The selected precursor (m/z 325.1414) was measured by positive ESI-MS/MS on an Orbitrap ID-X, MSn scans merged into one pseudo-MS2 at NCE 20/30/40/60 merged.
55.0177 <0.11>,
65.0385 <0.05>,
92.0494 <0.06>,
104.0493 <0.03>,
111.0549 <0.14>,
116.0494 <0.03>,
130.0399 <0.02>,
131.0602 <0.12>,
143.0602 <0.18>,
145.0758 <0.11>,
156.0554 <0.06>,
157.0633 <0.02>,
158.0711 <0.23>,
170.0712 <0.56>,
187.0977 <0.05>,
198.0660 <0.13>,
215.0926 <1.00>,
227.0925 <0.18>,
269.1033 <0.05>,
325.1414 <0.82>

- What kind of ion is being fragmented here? [M+H]+
- Calc. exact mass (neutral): 324.1335
- Formulas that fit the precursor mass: C13H17FN6O3 (-1.5 ppm), C16H16N6O2 (+2.0 ppm), C8H17F5N6O2 (+2.5 ppm), C16H24N2OS2 (+3.4 ppm); 27 CHNOPSFCl formulas within 5 ppm
- Candidate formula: C16H16N6O2
- Write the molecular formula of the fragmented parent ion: C16H17N6O2+
- Fragmentation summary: 215.0926 C11H11N4O+; 170.0712 C10H8N3+; 158.0711 C9H8N3+
- SMILES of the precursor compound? Cc1noc(CCN2CC(O)=C(c3nc4ccccc4[nH]3)C2=N)n1
